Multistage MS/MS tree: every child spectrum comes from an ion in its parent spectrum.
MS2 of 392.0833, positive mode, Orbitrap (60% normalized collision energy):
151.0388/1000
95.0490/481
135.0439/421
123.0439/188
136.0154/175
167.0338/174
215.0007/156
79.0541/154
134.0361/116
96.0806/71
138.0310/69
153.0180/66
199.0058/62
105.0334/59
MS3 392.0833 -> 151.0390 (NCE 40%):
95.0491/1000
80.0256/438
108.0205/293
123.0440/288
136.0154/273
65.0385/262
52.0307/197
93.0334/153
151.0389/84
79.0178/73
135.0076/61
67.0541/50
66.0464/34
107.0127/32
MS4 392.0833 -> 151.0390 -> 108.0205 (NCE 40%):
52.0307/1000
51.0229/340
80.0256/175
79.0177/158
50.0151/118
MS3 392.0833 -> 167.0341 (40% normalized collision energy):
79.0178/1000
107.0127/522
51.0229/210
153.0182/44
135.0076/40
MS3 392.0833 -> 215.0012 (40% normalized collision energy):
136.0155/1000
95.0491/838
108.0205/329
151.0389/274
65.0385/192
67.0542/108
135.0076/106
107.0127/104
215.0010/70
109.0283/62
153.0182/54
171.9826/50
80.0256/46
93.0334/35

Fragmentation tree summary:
C15H22NO7S2+ -(C7H15NO4S2)-> C8H7O3+ -(C2H3O)-> C6H4O2+
C15H22NO7S2+ -(C7H15NO2S)-> C8H7O5S+
Which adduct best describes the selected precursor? [M+H]+
Top-ranked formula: C15H21NO7S2
Proposed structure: COc1ccc(S(=O)(=O)N2CCCC(S(C)(=O)=O)CC2)cc1C(=O)O
